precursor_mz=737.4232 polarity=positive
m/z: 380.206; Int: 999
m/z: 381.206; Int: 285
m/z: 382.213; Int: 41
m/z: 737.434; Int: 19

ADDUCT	[2M+Na]+
FORMULA	C19H27N5O2
INSTRUMENT	Bruker timsTOF Pro 2
COLLISION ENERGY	stepped 20/40/60 eV
CCS	269.3
